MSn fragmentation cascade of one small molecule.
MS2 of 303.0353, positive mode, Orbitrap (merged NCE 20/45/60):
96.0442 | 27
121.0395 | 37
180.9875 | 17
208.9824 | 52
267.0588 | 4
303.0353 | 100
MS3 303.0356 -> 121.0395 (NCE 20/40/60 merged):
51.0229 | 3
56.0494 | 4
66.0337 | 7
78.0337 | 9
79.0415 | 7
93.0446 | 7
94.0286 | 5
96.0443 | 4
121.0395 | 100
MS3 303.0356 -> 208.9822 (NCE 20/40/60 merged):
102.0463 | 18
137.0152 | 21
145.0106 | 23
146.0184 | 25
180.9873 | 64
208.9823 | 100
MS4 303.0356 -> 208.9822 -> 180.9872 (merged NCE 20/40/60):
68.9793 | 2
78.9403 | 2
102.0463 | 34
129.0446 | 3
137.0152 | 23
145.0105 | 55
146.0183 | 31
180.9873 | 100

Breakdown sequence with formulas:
C15H12ClN2OS+ -(C9H7ClS)-> C6H5N2O+
C15H12ClN2OS+ -(C5H6N2)-> C10H6ClOS+ -(CO)-> C9H6ClS+
Adduct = [M+H]+
Formula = C15H11ClN2OS
Smiles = Cc1ccc2c(Cl)c(C(=O)Nc3cccnc3)sc2c1
